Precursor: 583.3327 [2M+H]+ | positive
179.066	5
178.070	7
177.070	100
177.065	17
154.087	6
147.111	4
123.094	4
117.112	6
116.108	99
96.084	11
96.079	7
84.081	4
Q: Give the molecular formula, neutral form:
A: C12H25N3O3S
Q: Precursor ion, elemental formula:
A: C24H51N6O6S2+
Q: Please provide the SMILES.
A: CC1CN(S(=O)(=O)N2CCCCC2CN)C(C)CO1
Q: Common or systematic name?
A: 1-{1-[(2,5-dimethylmorpholin-4-yl)sulfonyl]piperidin-2-yl}methanamine
Q: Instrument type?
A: Bruker timsTOF Pro 2
Q: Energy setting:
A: 60 eV
Q: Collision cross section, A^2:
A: 241.5
